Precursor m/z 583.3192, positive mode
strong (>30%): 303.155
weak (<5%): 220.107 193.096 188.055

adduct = [2M+Na]+
neutral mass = 280.1648
formula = C12H20N6O2
fragments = 303.155 C12H20N6NaO2+
smiles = C(NC(=O)N1CCCOCC1C)c1nnnn1C1CC1
instrument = Bruker timsTOF Pro 2
collision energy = stepped 20/40/60 eV
ccs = 228.3
